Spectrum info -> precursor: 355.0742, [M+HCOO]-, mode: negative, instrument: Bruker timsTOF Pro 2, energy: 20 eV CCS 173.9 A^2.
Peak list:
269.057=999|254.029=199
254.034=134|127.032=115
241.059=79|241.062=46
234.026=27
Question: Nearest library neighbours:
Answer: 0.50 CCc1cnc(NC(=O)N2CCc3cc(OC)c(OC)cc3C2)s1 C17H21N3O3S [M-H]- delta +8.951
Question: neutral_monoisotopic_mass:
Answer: 310.0763
Question: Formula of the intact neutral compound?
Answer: C12H14F4N2OS
Question: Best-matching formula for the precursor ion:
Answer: C13H15F4N2O3S-
Question: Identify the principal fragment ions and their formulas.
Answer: 269.057 C12H11F2N2OS-; 254.034 C11H8F2N2OS-; 127.032 C5H4FN2O-
Question: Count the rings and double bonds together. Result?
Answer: 5
Question: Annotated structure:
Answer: CSc1ccc(NCC(=O)N(C)CC(F)(F)F)cc1F
